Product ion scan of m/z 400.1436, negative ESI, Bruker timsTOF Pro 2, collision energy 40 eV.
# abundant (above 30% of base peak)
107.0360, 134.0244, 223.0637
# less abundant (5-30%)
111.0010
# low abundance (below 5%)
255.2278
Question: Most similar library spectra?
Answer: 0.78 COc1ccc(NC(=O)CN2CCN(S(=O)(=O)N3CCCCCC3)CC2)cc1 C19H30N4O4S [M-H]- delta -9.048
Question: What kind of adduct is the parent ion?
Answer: [M-H]-
Question: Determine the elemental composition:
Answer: C21H24ClN3O3
Question: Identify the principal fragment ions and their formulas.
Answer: 223.0637 C11H12ClN2O-, 134.0244 C7H4NO2-, 111.0010 C6H4Cl-
Question: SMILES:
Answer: COc1ccccc1NC(=O)CCN1CCN(C(=O)c2ccc(Cl)cc2)CC1
